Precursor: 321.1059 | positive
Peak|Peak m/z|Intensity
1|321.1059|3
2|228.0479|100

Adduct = [M+H]+
Formula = C19H16N2OS
Fragments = 228.0479 C13H10NOS+
Class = Diazanaphthalenes / Benzodiazines
Smiles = Cc1ccc(C2Nc3ccccc3C(=O)N2c2ccccc2)s1
Instrument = Orbitrap ID-X
Collision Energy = NCE 20%
